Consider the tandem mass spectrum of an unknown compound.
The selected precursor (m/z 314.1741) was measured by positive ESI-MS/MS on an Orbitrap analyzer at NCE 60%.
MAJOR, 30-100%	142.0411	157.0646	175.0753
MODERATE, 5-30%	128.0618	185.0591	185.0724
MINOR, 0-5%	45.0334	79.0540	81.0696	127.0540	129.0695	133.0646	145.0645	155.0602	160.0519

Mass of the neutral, [M+H]+ basis: 314.1741 - 1.0073 = 313.1668 Da
5 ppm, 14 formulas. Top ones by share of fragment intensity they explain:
C13H24N5O2P +0.2 ppm, 68%
C12H20FN7O2 +1.8 ppm, 62%
C19H23NO3 -3.1 ppm, 93%
Best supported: C19H23NO3, mass error -3.1 ppm, RDBE 9.
Annotated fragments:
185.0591 C12H9O2+, loss of C7H15NO
157.0646 C11H9O+, loss of C8H15NO2
142.0411 C10H6O+, loss of C9H18NO2
128.0618 C10H8+, loss of C9H16NO3
Give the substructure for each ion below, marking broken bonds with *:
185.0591 *C(=O)c1ccc2ccc(OC)cc2c1
157.0646 *c1ccc2ccc(OC)cc2c1
142.0411 *Oc1ccc2ccc(*)cc2c1
128.0618 *c1ccc2ccc(*)cc2c1
Confirmed: COCC1CCN(C(=O)c2ccc3ccc(OC)cc3c2)CC1 (C19H23NO3).
